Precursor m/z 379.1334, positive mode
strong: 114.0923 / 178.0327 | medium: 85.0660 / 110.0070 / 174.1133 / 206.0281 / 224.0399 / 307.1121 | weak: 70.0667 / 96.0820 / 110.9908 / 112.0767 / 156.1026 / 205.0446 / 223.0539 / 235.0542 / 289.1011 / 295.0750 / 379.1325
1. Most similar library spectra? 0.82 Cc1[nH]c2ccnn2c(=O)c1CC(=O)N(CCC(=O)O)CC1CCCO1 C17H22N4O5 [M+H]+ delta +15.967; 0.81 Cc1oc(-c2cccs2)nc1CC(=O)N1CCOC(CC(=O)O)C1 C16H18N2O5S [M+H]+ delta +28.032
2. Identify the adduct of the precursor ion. [M+H]+
3. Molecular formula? C18H22N2O5S
4. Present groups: carboxylic acid, amide, thiophene
5. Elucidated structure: Cc1oc(-c2cccs2)nc1CC(=O)N(CCC(=O)O)CC1CCCO1
6. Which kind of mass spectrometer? Bruker timsTOF Pro 2
7. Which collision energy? 40 eV
8. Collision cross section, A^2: 185.2
